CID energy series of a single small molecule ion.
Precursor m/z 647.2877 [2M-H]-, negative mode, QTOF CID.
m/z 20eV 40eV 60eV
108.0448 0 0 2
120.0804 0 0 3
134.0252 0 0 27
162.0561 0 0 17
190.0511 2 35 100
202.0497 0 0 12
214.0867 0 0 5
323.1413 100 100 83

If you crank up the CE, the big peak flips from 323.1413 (C19H19N2O3-) to 190.0511 (C10H8NO3-).
- Can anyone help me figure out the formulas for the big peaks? 323.1413 C19H19N2O3-, 202.0497 C11H8NO3-, 190.0511 C10H8NO3-, 162.0561 C9H8NO2-, 134.0252 C7H4NO2-
- Give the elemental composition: C19H20N2O3
- In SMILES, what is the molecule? CCc1ccc(N2CC(C(=O)Nc3ccc(O)cc3)CC2=O)cc1
